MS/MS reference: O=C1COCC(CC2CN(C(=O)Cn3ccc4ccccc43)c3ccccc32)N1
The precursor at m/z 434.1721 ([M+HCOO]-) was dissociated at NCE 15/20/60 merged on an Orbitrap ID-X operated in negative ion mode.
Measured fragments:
**dominant, > 30 %** 388.1666, 44.9977
**intermediate, 5–30 %** 156.0448, 74.0242, 173.0713, 116.0501
**minor, ≤ 5 %** 58.0293, 41.9980, 156.0811
